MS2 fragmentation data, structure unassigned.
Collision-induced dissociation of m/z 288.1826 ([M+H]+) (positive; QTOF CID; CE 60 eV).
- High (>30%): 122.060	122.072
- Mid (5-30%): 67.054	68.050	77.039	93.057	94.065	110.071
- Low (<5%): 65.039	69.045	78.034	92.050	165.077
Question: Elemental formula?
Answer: C15H21N5O
Question: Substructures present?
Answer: amide
Question: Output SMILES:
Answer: Cc1ccc(C(=O)NCc2nnc(C3CCC3)n2C)n1C
